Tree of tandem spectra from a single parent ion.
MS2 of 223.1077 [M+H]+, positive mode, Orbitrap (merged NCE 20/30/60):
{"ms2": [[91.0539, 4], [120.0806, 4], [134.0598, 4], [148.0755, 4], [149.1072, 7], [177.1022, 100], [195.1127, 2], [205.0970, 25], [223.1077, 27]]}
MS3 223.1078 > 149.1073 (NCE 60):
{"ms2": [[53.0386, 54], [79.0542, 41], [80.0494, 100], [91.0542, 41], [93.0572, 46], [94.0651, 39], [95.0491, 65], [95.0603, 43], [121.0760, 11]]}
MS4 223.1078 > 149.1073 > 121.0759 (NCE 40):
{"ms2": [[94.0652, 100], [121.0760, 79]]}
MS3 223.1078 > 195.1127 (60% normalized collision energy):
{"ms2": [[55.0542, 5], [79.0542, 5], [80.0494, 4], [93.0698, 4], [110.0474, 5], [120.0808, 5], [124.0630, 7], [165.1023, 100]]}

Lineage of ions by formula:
C11H15N2O3+ -(C2H2O3)-> C9H13N2+ -(C2H4)-> C7H9N2+
C11H15N2O3+ -(CO)-> C10H15N2O2+
- Which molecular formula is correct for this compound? C11H14N2O3
- Any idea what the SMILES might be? O=C(O)Cn1nc2c(cc1=O)CCCCC2
